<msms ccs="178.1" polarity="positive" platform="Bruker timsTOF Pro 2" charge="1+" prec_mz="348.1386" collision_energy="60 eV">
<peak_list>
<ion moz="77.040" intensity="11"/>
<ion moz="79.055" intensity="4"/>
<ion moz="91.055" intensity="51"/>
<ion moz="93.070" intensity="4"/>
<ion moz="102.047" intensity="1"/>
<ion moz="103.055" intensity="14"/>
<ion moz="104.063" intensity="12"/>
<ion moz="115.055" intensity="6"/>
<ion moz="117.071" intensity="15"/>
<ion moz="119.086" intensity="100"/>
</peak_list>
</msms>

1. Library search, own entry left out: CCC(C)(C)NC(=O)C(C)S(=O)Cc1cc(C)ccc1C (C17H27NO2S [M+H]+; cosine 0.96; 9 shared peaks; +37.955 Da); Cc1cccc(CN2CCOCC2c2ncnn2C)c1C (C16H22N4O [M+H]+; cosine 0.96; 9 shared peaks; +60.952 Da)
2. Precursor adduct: [M+H]+
3. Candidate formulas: C15H15F2N7O (+2.0 ppm), C16H26ClNO3S (-2.5 ppm), C17H21N3O3S (+2.8 ppm); 72 CHNOPSFCl formulas within 10 ppm
4. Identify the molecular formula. C17H21N3O3S
5. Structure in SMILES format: C(c1c(C)cccc1C)N(C)C(=O)Nc1cc(S(C)(=O)=O)ccn1
